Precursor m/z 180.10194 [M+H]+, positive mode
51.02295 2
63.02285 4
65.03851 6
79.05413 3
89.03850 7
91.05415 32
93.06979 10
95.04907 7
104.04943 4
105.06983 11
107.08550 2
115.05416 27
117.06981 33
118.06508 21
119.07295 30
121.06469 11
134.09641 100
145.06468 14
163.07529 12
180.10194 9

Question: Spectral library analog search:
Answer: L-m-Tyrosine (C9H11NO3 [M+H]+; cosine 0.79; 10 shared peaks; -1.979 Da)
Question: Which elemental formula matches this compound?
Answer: C10H13NO2
Question: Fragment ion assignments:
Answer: 163.07529 C10H11O2+; 145.06468 C10H9O+; 134.09641 C9H12N+; 119.07295 C8H9N+; 118.06508 C8H8N+; 117.06981 C9H9+; 115.05416 C9H7+; 91.05415 C7H7+
Question: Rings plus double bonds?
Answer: 5
Question: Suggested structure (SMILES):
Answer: Cc1ccc(CC(N)C(=O)O)cc1
Question: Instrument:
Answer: Orbitrap ID-X, MSn scans merged into one pseudo-MS2
Question: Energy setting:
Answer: NCE 15/20/40/60 merged
